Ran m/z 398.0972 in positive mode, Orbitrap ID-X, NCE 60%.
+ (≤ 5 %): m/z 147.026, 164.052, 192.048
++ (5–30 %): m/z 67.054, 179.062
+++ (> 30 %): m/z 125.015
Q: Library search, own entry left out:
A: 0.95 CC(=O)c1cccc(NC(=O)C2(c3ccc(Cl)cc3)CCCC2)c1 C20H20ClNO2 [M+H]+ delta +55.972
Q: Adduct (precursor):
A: [M+H-H2O]+
Q: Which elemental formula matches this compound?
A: C22H22ClNO3S
Q: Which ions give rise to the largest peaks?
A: 179.062 C11H12Cl+; 125.015 C7H6Cl+; 67.054 C5H7+
Q: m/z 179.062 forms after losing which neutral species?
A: C11H9NO2S
Q: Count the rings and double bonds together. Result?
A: 12
Q: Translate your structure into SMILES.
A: O=C(NCC(O)(c1ccsc1)c1ccco1)C1(c2ccc(Cl)cc2)CCCC1
